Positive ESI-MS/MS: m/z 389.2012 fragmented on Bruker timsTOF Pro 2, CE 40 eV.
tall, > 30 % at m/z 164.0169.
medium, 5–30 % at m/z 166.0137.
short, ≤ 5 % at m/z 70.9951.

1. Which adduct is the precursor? [M+H]+
2. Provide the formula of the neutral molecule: C20H28N4O2S
3. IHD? 9
4. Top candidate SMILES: O=C(NC1CCCCC1)NC1CCN(Cc2cnc(-c3ccco3)s2)CC1
